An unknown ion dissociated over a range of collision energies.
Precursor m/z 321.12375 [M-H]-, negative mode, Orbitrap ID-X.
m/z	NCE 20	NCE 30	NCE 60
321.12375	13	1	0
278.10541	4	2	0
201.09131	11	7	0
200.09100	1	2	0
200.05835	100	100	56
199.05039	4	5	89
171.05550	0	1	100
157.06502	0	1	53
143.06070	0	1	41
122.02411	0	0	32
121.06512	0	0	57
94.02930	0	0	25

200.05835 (C11H8N2O2-) dominates at low energy and 171.05550 (C10H7N2O-) at high energy.
FRAGMENTS	201.09131 C13H13O2-, 200.05835 C11H8N2O2-, 199.05039 C11H7N2O2-, 171.05550 C10H7N2O-, 157.06502 C11H9O-, 143.06070 C9H7N2-, 122.02411 C6H4NO2-, 121.06512 C8H9O-
FORMULA	C19H18N2O3
SMILES	Cc1ccc(C)c(OCc2ccc(C(=O)Nc3ccncc3)o2)c1
